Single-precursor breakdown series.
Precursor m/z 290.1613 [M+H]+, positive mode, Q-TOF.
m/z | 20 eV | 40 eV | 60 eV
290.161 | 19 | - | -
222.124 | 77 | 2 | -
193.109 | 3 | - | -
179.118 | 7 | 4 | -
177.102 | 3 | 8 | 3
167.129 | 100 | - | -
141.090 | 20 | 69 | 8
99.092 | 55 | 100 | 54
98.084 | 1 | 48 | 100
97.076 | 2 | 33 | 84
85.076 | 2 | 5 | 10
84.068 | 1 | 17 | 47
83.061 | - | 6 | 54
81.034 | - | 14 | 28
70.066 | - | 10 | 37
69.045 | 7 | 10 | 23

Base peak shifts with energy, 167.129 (C8H15N4+) first, then 98.084 (C5H10N2+) at the top of the ramp.
Which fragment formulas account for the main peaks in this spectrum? 222.124 C11H16N3O2+; 167.129 C8H15N4+; 99.092 C5H11N2+; 98.084 C5H10N2+; 97.076 C5H9N2+; 85.076 C4H9N2+; 84.068 C4H8N2+; 83.061 C4H7N2+
Molecular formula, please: C14H19N5O2
Compound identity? N-[(furan-3-yl)methyl]-3-(1H-imidazol-2-yl)-4-methylpiperazine-1-carboxamide
Write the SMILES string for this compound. CN1CCN(C(=O)NCc2ccoc2)CC1c1ncc[nH]1
